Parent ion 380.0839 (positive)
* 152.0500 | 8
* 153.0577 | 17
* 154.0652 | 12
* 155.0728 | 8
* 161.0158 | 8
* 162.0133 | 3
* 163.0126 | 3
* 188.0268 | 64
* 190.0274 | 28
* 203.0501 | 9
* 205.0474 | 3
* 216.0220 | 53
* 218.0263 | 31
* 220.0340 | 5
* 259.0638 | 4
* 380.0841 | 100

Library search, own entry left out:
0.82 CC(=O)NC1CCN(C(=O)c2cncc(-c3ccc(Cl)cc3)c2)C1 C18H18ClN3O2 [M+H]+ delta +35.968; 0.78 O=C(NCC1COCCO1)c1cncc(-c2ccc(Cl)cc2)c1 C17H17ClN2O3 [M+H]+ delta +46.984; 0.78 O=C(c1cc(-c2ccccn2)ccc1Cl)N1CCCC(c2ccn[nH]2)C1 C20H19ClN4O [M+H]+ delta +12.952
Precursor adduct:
[M+H]+
Formula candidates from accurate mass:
C9H16F3N5O6S (-1.9 ppm), C17H18ClN3O3S (+2.3 ppm), C11H7F6N9 (+9.9 ppm); 151 CHNOPSFCl formulas within 10 ppm
What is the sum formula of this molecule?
C17H18ClN3O3S
Proposed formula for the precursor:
C17H19ClN3O3S+
Report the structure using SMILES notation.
CS(=O)(=O)NC1CCN(C(=O)c2cncc(-c3ccc(Cl)cc3)c2)C1
Which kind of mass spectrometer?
Bruker timsTOF Pro 2
Collision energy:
stepped 20/40/60 eV
CCS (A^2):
190.0
